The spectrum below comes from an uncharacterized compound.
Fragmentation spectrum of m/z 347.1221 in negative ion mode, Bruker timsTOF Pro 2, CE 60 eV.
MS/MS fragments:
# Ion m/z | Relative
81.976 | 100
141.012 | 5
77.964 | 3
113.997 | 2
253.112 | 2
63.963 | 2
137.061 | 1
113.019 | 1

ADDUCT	[M-H]-
NEUTRAL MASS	348.1290
PRECURSOR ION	C13H23N4O3S2-
FRAGMENTS	81.976 C3NS-
FORMULA	C13H24N4O3S2
RDBE	4
GROUPS	methoxy, tertiary amine, sulfonamide, piperazine
SMILES	COc1cc(S(=O)(=O)NC(C)CCN2CCN(C)CC2)sn1
NAME	3-methoxy-N-[4-(4-methylpiperazin-1-yl)butan-2-yl]-1,2-thiazole-5-sulfonamide
